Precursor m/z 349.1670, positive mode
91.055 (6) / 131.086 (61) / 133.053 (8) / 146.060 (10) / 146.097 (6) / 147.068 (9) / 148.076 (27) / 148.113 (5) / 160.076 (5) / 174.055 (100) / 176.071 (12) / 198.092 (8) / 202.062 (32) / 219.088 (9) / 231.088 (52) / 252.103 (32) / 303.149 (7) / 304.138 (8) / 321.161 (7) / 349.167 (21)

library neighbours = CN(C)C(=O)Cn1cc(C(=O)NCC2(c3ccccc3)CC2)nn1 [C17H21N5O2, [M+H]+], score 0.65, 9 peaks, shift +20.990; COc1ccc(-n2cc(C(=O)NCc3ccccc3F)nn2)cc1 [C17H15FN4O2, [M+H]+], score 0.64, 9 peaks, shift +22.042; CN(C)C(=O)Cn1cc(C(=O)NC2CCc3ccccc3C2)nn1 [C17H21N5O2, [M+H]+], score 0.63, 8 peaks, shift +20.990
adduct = [M+H]+
candidate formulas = C19H25ClN2O2 (-2.1 ppm), C20H20N4O2 (+3.2 ppm), C9H22F2N6O6 (+8.1 ppm); 59 CHNOPSFCl formulas within 10 ppm
formula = C20H20N4O2
fragments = 231.088 C11H11N4O2+, 202.062 C10H8N3O2+, 148.076 C9H10NO+, 146.060 C9H8NO+, 131.086 C10H11+
name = 4-(2-benzylazetidine-1-carbonyl)-1-(3-methoxyphenyl)-1H-1,2,3-triazole
smiles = COc1cccc(-n2cc(C(=O)N3CCC3Cc3ccccc3)nn2)c1
instrument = Bruker timsTOF Pro 2
collision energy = 20 eV
ccs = 185.4
